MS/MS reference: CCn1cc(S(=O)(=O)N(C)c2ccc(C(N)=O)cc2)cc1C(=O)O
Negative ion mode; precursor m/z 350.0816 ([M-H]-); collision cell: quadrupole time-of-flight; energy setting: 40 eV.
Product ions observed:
**high** 128.9892 / 148.0642
**mid** 81.0222 / 141.9962 / 158.0277 / 173.0389 / 278.0611
**low** 105.0591
